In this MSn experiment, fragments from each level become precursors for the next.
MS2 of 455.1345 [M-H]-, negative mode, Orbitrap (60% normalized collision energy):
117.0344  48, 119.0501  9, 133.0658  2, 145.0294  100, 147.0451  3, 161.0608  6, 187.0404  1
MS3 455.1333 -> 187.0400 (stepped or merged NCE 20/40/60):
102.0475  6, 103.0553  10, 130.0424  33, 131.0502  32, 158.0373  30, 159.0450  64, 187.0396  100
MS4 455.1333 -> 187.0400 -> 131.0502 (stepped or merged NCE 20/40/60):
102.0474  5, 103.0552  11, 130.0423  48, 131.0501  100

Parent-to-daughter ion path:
C24H23O9- -(C13H16O6)-> C11H7O3- -(C2O2)-> C9H7O-
What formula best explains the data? C24H24O9. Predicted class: Phenylpropanoids and polyketides > Cinnamic acids and derivatives > Cinnamic acid esters. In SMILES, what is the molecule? OC1C(OC(=O)C=Cc2ccccc2)OC(COC(=O)C=Cc2ccc(O)cc2)C(O)C1O.
